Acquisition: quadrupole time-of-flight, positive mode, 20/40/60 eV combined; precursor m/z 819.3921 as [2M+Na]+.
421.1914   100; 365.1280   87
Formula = C20H28F2N2O4
Rdbe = 7
